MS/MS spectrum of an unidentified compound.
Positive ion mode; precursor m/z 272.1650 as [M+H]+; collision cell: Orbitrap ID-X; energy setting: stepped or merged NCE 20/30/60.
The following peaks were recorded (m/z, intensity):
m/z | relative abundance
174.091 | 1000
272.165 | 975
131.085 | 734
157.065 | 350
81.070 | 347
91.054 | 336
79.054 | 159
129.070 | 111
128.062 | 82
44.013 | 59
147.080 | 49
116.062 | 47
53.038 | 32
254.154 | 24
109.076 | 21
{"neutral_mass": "271.1572", "precursor_ion": "C17H22NO2+", "fragments": "174.091 C11H12NO+; 157.065 C11H9O+; 131.085 C10H11+; 91.054 C7H7+; 81.070 C6H9+", "diagnostic_ions": "91.054 = benzyl/tropylium", "formula": "C17H21NO2", "rdbe": "8", "groups": "amide, alcohol, benzene ring", "smiles": "O=C(NC1CCC(O)CC1)c1ccc2c(c1)CCC=C2", "name": "N-[(1r,4r)-4-hydroxycyclohexyl]-7,8-dihydronaphthalene-2-carboxamide"}
